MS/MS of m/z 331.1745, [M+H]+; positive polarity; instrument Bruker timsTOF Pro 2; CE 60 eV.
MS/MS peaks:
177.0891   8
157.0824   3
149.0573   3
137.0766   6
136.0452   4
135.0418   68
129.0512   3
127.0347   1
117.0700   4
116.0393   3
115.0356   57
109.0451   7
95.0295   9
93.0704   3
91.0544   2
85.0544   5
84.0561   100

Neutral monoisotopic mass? 330.1667
Deduce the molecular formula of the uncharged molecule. C15H21F3N4O
Rings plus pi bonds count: 6
Putative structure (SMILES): CN(Cc1nncn1C)C(=O)C1C2CCC(CC2)C1C(F)(F)F
